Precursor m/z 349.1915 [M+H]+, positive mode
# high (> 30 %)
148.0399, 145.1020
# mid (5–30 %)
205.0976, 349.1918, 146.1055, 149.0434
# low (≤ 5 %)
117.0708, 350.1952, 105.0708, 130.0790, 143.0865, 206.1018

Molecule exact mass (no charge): 348.1838
Composition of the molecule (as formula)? C22H24N2O2
Precursor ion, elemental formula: C22H25N2O2+
What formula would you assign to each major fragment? 205.0976 C11H13N2O2+, 148.0399 C8H6NO2+, 145.1020 C11H13+, 117.0708 C9H9+
Top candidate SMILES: Cc1ccccc1C1CC(N(C(=O)c2ccc(C(N)=O)cc2)C2CC2)C1
MS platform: Bruker timsTOF Pro 2
Energy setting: 20 eV
CCS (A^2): 194.2
